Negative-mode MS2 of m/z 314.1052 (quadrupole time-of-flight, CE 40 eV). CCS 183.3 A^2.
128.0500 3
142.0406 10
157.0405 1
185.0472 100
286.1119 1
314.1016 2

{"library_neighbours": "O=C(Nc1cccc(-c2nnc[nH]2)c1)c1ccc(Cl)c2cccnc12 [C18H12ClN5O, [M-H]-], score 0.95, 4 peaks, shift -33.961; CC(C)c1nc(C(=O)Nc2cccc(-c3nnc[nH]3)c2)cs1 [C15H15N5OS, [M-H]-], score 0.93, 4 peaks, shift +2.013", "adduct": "[M-H]-", "candidate_formulas": "C18H13N5O (+1.5 ppm), C17H18ClN3O (-4.3 ppm), C15H19F2NO2S (+6.4 ppm), C9H16F3N5O4 (-9.4 ppm); 41 CHNOPSFCl formulas within 10 ppm", "formula": "C18H13N5O", "groups": "amide; benzene ring; pyridine", "smiles": "c1cc(C(=O)Nc2cccc(-c3nnc[nH]3)c2)c2ncccc2c1", "name": "N-[3-(4H-1,2,4-triazol-3-yl)phenyl]quinoline-8-carboxamide"}
